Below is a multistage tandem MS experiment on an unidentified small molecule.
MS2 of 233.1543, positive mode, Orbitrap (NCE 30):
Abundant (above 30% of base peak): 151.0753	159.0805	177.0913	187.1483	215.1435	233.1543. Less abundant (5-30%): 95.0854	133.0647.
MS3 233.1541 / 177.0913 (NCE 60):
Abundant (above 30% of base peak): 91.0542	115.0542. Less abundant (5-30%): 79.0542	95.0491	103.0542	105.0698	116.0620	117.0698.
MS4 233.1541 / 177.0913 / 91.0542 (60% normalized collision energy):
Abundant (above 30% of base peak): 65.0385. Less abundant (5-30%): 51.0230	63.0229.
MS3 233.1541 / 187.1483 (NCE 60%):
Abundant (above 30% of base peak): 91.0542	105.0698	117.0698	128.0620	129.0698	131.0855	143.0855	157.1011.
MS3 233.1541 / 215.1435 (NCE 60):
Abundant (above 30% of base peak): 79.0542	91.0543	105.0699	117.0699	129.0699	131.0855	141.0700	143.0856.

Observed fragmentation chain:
C15H21O2+, minus C4H8 gives C11H13O2+, minus C4H6O2 gives C7H7+
C15H21O2+, minus CH2O2 gives C14H19+
C15H21O2+, minus H2O gives C15H19O+
Q: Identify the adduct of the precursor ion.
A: [M+H]+
Q: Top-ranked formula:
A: C15H20O2
Q: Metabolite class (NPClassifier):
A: Terpenoids > Sesquiterpenoids
Q: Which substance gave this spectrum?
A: Atractylenolide II
Q: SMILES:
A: C=C1CCCC2(C)CC3OC(=O)C(C)=C3CC12
